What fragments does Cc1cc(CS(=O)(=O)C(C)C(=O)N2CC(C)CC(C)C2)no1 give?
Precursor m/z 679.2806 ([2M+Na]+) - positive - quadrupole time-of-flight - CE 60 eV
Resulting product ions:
134.0948; 13 (C7H13NNa+)
190.1206; 12 (C10H17NNaO+)
191.1284; 18
216.0331; 10 (C8H10NO4S+)
351.1346; 100 (C15H24N2NaO4S+)
